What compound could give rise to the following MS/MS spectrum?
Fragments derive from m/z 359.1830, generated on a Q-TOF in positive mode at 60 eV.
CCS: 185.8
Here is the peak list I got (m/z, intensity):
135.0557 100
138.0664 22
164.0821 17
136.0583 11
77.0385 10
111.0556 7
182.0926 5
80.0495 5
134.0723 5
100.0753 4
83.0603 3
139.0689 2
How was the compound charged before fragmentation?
[M+H]+
Neutral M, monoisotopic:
358.1753
Precursor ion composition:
C17H23N6O3+
Which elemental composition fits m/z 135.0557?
C7H7N2O+
Give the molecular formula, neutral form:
C17H22N6O3
Inferred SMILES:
c12c(C(=O)N3CCOC(CNc4nccn(C)c4=O)C3)n[nH]c1CCC2
